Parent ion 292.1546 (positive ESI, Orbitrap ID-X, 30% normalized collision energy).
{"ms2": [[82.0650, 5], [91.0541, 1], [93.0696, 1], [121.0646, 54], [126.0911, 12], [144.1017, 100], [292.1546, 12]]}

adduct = [M+H]+
neutral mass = 291.1471
formula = C16H21NO4
rdbe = 7
smiles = COc1ccccc1CC(=O)N1CCC(CC(=O)O)CC1
